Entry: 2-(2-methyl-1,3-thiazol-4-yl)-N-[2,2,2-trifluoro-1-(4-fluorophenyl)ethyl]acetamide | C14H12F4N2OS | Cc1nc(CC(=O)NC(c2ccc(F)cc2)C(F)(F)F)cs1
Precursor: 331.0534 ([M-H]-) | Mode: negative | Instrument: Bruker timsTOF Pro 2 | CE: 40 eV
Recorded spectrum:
STRONG: 230.008 [C12H5FNOS-] 202.014 [C8H6F2NOS-] 198.018 [C9H3F3NO-]
MEDIUM: 290.034 271.035 [C14H8FN2OS-] 257.054 250.014 243.040 [C13H8FN2S-] 223.032 222.020 [C8H7F3NOS-] 216.029 182.007 160.021 150.016 [C8H2F2N-] 150.002 [C7H4NOS-] 148.988 135.025 [C8H4FO-] 122.007 [C6H4NS-] 108.976 [C5HOS-] 80.980 [C4HS-]
Collision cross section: 171.7
